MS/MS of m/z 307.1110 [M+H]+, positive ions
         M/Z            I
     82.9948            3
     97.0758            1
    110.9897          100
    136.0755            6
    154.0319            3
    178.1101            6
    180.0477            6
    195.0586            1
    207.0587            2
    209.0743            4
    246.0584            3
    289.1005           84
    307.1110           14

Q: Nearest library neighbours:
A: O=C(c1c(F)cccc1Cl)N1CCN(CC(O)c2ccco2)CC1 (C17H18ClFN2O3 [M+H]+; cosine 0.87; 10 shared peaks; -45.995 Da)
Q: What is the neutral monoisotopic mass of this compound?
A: 306.1038
Q: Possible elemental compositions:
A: C15H18N2O3S (-0.3 ppm), C9H17F3N2O6 (-0.5 ppm), C10H19ClN6OS (+2.5 ppm), C10H21F3N2OS2 (-3.3 ppm); 28 CHNOPSFCl formulas within 5 ppm
Q: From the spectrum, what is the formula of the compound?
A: C15H18N2O3S
Q: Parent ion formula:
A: C15H19N2O3S+
Q: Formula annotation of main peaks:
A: 289.1005 C15H17N2O2S+, 180.0477 C9H10NOS+, 178.1101 C10H14N2O+, 136.0755 C8H10NO+, 110.9897 C5H3OS+
Q: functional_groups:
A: amide; alcohol; tertiary amine; piperazine; furan; thiophene
Q: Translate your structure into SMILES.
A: O=C(c1cccs1)N1CCN(CC(O)c2ccco2)CC1
Q: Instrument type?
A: Orbitrap ID-X, MSn scans merged into one pseudo-MS2
Q: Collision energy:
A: merged NCE 15/20/30/40/60
